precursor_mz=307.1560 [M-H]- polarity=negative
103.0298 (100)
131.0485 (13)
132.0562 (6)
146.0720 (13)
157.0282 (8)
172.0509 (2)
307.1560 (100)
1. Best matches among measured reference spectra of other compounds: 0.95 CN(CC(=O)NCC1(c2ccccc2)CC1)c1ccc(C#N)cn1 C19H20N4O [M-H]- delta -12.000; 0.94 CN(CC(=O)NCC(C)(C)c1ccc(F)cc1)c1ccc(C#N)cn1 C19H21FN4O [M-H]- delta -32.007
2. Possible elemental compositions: C10H21F5N4O (-0.9 ppm), C18H20N4O (-1.4 ppm), C11H17FN10 (+3.6 ppm), C11H25N4O4P (+6.3 ppm), C10H21FN6O4 (+7.9 ppm); 22 CHNOPSFCl formulas within 10 ppm
3. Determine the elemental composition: C18H20N4O
4. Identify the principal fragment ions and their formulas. 146.0720 C8H8N3-; 131.0485 C9H7O-; 103.0298 C6H3N2-
5. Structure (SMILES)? Cc1cc(C)c(NC(=O)CN(C)c2ccc(C#N)nc2)c(C)c1
6. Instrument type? Bruker timsTOF Pro 2
7. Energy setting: 20/40/60 eV combined
8. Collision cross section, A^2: 190.3
